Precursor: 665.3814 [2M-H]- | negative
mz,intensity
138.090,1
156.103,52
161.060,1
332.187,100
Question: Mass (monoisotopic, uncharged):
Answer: 333.1940
Question: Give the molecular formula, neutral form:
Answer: C19H27NO4
Question: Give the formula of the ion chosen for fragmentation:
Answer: C38H53N2O8-
Question: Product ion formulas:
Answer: 332.187 C19H26NO4-; 156.103 C8H14NO2-
Question: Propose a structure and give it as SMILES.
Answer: COc1ccccc1C(C)CC(=O)N1CCCCC1CCC(=O)O
Question: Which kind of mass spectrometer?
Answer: Bruker timsTOF Pro 2
Question: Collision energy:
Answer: 40 eV
Question: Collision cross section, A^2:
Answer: 256.6
